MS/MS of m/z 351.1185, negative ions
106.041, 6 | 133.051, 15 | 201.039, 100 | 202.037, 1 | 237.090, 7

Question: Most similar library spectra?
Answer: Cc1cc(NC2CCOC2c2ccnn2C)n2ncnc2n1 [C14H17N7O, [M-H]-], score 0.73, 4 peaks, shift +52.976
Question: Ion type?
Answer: [M-H]-
Question: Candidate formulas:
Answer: C15H15F3N6O (-0.5 ppm), C16H20N2O7 (-3.6 ppm), C10H24ClF2N4O3P (+4.3 ppm), C13H17FN8OS (+7.9 ppm); 86 CHNOPSFCl formulas within 10 ppm
Question: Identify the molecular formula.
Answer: C15H15F3N6O
Question: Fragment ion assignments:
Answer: 201.039 C7H4F3N4-; 133.051 C6H5N4-
Question: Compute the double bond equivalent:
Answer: 10
Question: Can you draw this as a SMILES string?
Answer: Cc1cc(N(CCO)Cc2cccnc2)n2nc(C(F)(F)F)nc2n1
Question: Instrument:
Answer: Bruker timsTOF Pro 2
Question: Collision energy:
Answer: 40 eV
Question: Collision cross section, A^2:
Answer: 186.6
